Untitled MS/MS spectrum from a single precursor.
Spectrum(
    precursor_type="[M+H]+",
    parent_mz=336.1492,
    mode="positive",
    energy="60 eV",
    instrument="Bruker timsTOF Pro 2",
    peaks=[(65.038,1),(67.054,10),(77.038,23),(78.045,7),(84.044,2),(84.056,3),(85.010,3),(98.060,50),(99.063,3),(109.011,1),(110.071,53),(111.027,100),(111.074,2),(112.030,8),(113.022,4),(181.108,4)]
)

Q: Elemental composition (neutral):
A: C15H21N5O2S
Q: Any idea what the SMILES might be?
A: CC(NC(=O)CN1CCOC(c2nncn2C)C1)c1cccs1
Q: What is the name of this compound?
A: 2-[2-(4-methyl-4H-1,2,4-triazol-3-yl)morpholin-4-yl]-N-[1-(thiophen-2-yl)ethyl]acetamide
